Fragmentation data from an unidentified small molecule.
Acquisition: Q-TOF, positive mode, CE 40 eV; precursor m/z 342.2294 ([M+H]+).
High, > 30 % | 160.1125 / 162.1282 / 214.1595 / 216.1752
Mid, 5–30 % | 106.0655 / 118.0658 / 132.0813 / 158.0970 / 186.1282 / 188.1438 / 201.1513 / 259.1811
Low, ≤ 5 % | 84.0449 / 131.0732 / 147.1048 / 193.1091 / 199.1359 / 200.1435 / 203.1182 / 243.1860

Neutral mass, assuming [M+H]+: 342.2294 - 1.0073 = 341.2221 Da.
For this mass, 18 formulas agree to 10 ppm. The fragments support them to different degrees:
C19H27N5O +1.7 ppm, 100%
C16H28FN5O2 -1.7 ppm, 82%
C17H32N3O2P -3.2 ppm, 82%
C16H31N5OS -8.2 ppm, 81%
C19H32FNOS +9.6 ppm, 81%
Highest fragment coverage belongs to C19H27N5O, which deviates by +1.7 ppm and has RDBE 9.
My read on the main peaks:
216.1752 C15H22N+, loss of C4H6N4O
214.1595 C15H20N+, loss of C4H8N4O
201.1513 C14H19N+, loss of C5H9N4O
188.1438 C13H18N+, loss of C6H10N4O
162.1282 C11H16N+, loss of C8H12N4O
160.1125 C11H14N+, loss of C8H14N4O
132.0813 C9H10N+, loss of C10H18N4O
Solution: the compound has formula C19H27N5O and SMILES O=C(NC1CCN(c2ccc(C(C)(C)C)cc2)CC1)c1n[nH]nc1C.
